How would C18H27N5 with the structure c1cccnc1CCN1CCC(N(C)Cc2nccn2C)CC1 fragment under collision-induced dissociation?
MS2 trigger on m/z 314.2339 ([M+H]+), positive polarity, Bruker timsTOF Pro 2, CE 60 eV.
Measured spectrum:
78.0337: 20, 94.0644: 8, 95.0607: 72,
96.0817: 21, 106.0656: 100, 117.0578: 20,
118.0646: 19, 133.0757: 9
